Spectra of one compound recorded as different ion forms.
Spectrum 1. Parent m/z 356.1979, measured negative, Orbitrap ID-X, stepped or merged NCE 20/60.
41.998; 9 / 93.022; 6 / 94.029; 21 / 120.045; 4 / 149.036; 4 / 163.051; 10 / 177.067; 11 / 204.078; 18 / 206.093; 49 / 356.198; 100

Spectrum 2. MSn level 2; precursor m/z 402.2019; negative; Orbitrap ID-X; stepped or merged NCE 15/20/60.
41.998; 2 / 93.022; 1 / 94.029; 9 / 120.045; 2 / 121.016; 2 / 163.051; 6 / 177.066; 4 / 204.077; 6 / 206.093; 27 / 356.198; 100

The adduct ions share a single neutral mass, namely 357.2052 from 356.1979 as [M-H]-; 357.2037 from 402.2019 as [M+HCOO]-.
Give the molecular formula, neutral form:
C20H27N3O3
MS2 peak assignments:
from the [M-H]- precursor, 206.093 C10H12N3O2-; 204.078 C10H10N3O2-; 177.067 C9H9N2O2-; 163.051 C8H7N2O2-; 94.029 C5H4NO-
Annotation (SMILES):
O=C(c1ccc(=O)[nH]c1)N1CCN(C(=O)C2CC2C2CCCCC2)CC1
